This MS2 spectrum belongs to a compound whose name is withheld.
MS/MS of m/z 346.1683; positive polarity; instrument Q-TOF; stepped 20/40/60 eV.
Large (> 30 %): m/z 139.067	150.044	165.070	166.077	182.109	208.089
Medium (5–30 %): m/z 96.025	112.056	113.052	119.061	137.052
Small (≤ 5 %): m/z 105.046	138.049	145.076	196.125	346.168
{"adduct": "[M+H]+", "formula": "C17H20FN5O2", "smiles": "COc1ncc(C)cc1NC(=O)N1CCN(c2ncccc2F)CC1"}
